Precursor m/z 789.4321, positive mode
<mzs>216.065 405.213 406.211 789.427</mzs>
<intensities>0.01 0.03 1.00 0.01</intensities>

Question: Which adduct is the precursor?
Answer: [2M+Na]+
Question: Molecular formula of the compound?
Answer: C22H29N3O3
Question: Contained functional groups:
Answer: methoxy; aniline nitrogen; urea; benzene ring; piperazine
Question: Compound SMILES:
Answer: COc1ccc(CNC(=O)N2CCN(c3cccc(C)c3C)CC2)cc1OC
Question: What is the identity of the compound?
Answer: N-[(3,4-dimethoxyphenyl)methyl]-4-(2,3-dimethylphenyl)piperazine-1-carboxamide
Question: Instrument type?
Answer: Bruker timsTOF Pro 2
Question: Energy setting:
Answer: stepped 20/40/60 eV
Question: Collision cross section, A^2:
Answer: 286.3
